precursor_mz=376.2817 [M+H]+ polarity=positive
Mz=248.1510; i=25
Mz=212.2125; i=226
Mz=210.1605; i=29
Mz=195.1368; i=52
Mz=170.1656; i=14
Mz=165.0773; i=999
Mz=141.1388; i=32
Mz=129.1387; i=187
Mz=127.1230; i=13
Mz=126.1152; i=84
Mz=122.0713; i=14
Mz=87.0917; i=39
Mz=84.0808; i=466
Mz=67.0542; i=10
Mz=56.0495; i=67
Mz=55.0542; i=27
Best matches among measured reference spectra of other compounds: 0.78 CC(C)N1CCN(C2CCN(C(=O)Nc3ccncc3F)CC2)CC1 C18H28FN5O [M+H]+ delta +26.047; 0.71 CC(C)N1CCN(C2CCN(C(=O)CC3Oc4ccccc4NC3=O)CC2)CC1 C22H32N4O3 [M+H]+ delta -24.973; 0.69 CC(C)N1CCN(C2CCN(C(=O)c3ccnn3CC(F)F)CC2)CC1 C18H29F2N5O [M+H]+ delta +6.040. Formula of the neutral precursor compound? C19H33N7O. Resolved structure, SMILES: CC(C)N1CCN(C2CCN(C(=O)NC3CCc4ncnn4C3)CC2)CC1. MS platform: Orbitrap ID-X. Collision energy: 45% (normalized).
